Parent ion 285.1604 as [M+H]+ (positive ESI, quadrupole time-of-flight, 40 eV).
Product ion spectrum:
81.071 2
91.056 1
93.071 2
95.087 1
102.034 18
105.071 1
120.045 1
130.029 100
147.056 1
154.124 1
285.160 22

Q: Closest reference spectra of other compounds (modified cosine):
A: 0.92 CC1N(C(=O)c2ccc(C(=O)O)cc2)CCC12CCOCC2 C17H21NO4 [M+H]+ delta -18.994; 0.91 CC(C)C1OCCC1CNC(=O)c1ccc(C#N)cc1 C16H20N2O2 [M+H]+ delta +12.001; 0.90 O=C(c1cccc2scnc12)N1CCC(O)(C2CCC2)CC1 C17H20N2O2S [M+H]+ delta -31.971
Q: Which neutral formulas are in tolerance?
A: C9H22ClFN6O (+1.3 ppm), C17H20N2O2 (+2.3 ppm), C9H24N4O4S (+4.6 ppm); 23 CHNOPSFCl formulas within 10 ppm
Q: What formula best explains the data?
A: C17H20N2O2
Q: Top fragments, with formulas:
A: 130.029 C8H4NO+; 102.034 C7H4N+
Q: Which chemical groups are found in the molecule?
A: amide, nitrile, benzene ring, piperidine
Q: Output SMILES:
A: N#Cc1cccc(C(=O)N2CCC3(CCOCC3)CC2)c1
